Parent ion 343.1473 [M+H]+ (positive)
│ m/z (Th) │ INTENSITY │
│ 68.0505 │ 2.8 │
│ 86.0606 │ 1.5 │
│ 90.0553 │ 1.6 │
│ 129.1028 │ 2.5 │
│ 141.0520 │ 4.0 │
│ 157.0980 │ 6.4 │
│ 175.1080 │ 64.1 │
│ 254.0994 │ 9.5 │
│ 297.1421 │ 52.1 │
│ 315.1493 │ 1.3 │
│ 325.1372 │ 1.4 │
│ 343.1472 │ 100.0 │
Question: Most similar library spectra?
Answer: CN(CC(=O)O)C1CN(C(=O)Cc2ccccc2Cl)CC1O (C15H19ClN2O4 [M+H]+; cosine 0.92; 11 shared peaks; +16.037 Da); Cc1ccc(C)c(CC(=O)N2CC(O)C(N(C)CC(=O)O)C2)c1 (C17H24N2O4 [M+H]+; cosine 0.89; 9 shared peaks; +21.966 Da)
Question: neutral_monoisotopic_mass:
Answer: 342.1391
Question: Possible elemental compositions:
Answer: C12H22N8S2 (-2.5 ppm), C16H20F2N2O4 (+2.7 ppm), C16H20F6O (-5.3 ppm), C24H19FO (-5.8 ppm), C15H22N2O7 (-7.8 ppm); 66 CHNOPSFCl formulas within 10 ppm
Question: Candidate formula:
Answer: C16H20F2N2O4
Question: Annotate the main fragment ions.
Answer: 297.1421 C15H19F2N2O2+; 254.0994 C13H14F2NO2+; 175.1080 C7H15N2O3+; 157.0980 C7H13N2O2+; 141.0520 C8H7F2+
Question: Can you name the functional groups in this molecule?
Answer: carboxylic acid, amide, alcohol, tertiary amine, benzene ring, pyrrolidine, aryl fluoride
Question: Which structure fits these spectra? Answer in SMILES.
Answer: CN(CC(=O)O)C1CN(C(=O)CCc2cc(F)ccc2F)CC1O
Question: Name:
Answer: 2-{[(4R)-1-[3-(2,5-difluorophenyl)propanoyl]-4-hydroxypyrrolidin-3-yl](methyl)amino}acetic acid
Question: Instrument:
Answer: Bruker timsTOF Pro 2
Question: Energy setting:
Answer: 20 eV
Question: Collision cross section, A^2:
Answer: 169.3
